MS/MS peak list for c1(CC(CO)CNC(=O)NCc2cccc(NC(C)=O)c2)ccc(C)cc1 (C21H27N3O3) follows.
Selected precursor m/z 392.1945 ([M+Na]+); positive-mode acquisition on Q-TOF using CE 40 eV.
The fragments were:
big peaks [>30%]:
213.064, 392.194
mid-size peaks [5-30%]:
187.084, 202.119
